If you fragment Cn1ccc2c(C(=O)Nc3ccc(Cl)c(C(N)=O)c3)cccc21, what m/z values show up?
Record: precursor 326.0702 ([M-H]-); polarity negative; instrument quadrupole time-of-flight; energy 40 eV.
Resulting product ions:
strong (>30%): 115.043 [C8H5N-] 197.072 247.087 [C16H11N2O-] 283.065 [C16H12ClN2O-]
medium (5-30%): 130.066 [C9H8N-] 151.990 [C7H3ClNO-] 310.036 [C16H9ClN3O2-] 326.071 [C17H13ClN3O2-]
Ion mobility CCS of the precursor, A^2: 181.3
